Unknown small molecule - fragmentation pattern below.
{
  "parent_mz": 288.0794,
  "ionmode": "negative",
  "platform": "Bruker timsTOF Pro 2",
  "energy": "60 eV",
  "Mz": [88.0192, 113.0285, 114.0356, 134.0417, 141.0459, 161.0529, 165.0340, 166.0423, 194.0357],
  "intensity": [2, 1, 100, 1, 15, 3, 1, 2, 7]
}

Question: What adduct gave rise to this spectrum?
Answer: [M-H]-
Question: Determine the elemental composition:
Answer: C14H12FN3O3
Question: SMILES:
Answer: c1(F)cc(C(=O)NC2(C(=O)O)CC2)ccc1-n1cccn1
